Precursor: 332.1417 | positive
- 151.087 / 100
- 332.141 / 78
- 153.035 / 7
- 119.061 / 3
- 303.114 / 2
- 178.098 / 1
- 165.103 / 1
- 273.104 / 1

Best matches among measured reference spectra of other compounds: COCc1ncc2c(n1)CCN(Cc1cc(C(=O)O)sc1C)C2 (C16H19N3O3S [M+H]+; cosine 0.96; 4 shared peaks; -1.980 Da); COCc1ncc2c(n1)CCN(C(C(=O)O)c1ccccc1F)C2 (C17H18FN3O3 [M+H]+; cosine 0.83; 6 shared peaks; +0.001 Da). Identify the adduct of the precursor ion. [M+H]+. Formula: C17H18FN3O3. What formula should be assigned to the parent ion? C17H19FN3O3+. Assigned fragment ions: 153.035 C8H6FO2+; 151.087 C8H11N2O+; 119.061 C7H7N2+. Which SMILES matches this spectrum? COCc1ncc2c(n1)CCN(Cc1ccc(C(=O)O)cc1F)C2. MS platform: Bruker timsTOF Pro 2. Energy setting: 20 eV. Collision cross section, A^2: 182.3.
